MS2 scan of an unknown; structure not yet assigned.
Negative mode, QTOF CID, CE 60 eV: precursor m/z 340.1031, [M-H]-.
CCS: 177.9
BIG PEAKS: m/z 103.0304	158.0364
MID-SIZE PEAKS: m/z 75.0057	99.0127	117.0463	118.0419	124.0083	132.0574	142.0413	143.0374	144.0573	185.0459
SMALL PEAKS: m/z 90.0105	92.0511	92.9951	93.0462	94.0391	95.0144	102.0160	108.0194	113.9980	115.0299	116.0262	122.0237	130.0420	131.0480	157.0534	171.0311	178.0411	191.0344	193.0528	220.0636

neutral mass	341.1100
precursor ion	C14H13F3N5O2-
fragments	185.0459 C9H5N4O-; 142.0413 C8H4N3-; 75.0057 C3HF2-
formula	C14H14F3N5O2
rdbe	9
groups	methoxy, urea, pyridine, pyrazole, trifluoromethyl
smiles	COC1(C(F)(F)F)CN(C(=O)Nc2cnn(-c3ccncc3)c2)C1
